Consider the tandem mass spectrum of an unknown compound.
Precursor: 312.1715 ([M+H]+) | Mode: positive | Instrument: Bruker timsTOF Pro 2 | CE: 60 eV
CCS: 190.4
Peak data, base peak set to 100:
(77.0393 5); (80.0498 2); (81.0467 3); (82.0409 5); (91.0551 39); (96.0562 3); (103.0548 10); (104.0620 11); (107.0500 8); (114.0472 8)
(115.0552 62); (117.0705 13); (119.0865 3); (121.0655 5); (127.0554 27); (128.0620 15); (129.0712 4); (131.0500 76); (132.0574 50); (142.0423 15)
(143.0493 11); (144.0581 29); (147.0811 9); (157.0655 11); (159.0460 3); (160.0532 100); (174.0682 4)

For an [M+H]+ ion, the uncharged species has mass 312.1715 - 1.0073 = 311.1642 Da.
Formula: C18H21N3O2, +2.7 ppm, RDBE 10 (one of 25 candidates at 10 ppm).
Observed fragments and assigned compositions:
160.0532 C8H6N3O+, loss of C10H16O
144.0581 C8H6N3+, loss of C10H16O2
132.0574 C7H6N3+, loss of C11H16O2
131.0500 C9H7O+, loss of C9H15N3O
127.0554 C10H7+, loss of C8H15N3O2
115.0552 C9H7+, loss of C9H15N3O2
91.0551 C7H7+, loss of C11H15N3O2; benzyl/tropylium
Cleavage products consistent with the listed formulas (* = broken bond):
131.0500 *Oc1cccc(C2CC2*)c1
115.0552 *c1cccc(C2CC2*)c1
Solution: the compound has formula C18H21N3O2 and SMILES COc1cccc(C2CC2C(=O)Nc2cnn(C3CCC3)c2)c1.
